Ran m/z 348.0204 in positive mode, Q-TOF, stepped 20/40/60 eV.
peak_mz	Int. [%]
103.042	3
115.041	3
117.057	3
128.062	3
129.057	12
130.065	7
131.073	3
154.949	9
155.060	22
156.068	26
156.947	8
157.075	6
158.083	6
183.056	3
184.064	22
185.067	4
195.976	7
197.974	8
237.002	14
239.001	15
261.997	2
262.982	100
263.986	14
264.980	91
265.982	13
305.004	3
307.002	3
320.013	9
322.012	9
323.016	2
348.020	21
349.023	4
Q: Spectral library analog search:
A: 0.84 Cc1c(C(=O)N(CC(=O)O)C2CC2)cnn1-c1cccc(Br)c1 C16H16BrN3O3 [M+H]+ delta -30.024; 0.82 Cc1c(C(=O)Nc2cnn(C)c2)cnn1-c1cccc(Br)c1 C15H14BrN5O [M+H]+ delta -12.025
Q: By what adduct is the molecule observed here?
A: [M+H]+
Q: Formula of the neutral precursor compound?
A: C12H10BrN7O
Q: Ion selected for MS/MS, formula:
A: C12H11BrN7O+
Q: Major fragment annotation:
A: 262.982 C11H8BrN2O+, 237.002 C10H10BrN2+, 156.068 C10H8N2+, 155.060 C10H7N2+, 154.949 C6H4Br+
Q: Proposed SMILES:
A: Cc1c(C(=O)Nc2nnn[nH]2)cnn1-c1cccc(Br)c1
Q: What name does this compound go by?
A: 1-(3-bromophenyl)-5-methyl-N-(1H-1,2,3,4-tetrazol-5-yl)-1H-pyrazole-4-carboxamide
